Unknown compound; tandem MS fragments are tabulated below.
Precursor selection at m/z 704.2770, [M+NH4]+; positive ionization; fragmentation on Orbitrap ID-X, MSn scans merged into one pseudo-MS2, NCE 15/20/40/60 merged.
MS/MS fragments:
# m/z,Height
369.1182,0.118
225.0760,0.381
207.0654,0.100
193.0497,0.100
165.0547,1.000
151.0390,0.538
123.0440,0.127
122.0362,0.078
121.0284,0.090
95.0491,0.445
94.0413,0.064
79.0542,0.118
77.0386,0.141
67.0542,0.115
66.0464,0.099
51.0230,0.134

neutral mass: 686.2422
fragments: 165.0547 C9H9O3+, 151.0390 C8H7O3+, 95.0491 C6H7O+
diagnostic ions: 77.0386 = phenyl
formula: C31H42O17
class: Lipids and lipid-like molecules / Saccharolipids
name: Nuezhenide
smiles: CC=C1C(OC2OC(CO)C(O)C(O)C2O)OC=C(C(=O)OC)C1CC(=O)OCC1OC(OCCc2ccc(O)cc2)C(O)C(O)C1O
